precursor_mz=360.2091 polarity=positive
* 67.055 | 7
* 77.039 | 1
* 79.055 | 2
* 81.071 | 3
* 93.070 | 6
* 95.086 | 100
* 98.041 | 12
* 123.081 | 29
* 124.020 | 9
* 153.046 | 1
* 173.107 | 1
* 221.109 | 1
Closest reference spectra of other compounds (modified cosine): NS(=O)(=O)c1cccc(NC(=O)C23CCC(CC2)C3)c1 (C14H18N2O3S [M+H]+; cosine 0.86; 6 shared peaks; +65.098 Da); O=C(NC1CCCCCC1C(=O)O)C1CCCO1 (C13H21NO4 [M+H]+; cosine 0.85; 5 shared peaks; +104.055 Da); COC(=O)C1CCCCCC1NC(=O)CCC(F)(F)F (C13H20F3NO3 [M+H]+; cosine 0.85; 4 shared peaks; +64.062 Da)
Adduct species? [M+H]+
Chemical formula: C20H26FN3O2
Which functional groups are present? amide, pyridine, piperidine, aryl fluoride
In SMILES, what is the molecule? N1(C(=O)c2ccncc2F)CCC(NC(=O)C23CCCCC2C3)CC1C
Instrument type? Bruker timsTOF Pro 2
CE: 40 eV
CCS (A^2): 186.6
